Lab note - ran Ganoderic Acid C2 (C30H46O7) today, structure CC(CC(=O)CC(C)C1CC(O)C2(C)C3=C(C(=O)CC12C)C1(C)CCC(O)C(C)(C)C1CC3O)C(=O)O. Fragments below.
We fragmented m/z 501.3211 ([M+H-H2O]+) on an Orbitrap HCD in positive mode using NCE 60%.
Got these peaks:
69.033 (53), 93.069 (49), 121.064 (100), 121.101 (55), 123.080 (60), 139.075 (70), 175.075 (52), 189.127 (50)
